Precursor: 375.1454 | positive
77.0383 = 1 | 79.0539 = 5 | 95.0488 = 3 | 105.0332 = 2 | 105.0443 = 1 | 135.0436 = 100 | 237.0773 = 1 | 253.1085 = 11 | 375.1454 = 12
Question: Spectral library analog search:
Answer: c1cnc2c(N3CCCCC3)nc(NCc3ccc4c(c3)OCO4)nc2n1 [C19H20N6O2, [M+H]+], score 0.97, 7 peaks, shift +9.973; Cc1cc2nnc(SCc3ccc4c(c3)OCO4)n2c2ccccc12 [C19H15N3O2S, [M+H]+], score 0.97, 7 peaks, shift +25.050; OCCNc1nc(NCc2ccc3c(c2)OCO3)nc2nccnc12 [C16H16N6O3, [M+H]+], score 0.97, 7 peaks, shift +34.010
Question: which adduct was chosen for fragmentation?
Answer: [M+H]+
Question: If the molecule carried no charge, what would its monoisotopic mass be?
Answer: 374.1379
Question: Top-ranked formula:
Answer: C21H18N4O3
Question: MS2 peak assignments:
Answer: 253.1085 C14H13N4O+, 135.0436 C8H7O2+, 79.0539 C6H7+
Question: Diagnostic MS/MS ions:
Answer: 135.0436 = methylenedioxybenzyl or methoxybenzoyl
Question: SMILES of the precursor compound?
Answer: Cc1ccc(-c2ccc3nn(Cc4ccc5c(c4)OCO5)c(=O)n3n2)cc1C
Question: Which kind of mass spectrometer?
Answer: Orbitrap ID-X
Question: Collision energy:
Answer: merged NCE 20/30/60
